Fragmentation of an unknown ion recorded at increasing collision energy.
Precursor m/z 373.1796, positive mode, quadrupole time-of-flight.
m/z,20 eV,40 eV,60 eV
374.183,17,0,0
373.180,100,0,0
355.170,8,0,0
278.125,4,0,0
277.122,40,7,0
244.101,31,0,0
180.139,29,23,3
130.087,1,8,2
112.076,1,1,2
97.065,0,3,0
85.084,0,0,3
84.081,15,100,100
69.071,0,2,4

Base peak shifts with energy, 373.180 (C17H29N2O5S+) first, then 84.081 (C5H10N+) at the top of the ramp.
adduct: [M+H]+
formula: C17H28N2O5S
smiles: O=C(O)C1CCCN(S(=O)(=O)C2CCCN(C(=O)C3CCCC3)C2)C1
